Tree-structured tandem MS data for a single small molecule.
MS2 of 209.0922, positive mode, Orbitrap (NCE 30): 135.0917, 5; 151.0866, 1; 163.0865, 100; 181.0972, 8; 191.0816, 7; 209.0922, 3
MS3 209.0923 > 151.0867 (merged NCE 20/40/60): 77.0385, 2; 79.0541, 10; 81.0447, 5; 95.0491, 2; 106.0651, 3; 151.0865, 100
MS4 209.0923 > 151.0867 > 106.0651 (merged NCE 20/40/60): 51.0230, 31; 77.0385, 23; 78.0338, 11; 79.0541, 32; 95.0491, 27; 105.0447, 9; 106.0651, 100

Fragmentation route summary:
C10H13N2O3+ -(C2H2O2)-> C8H11N2O+ -(CH3NO)-> C7H8N+
{"adduct": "[M+H]+", "formula": "C10H12N2O3", "smiles": "O=C(O)Cn1ncc2c(c1=O)CCCC2"}
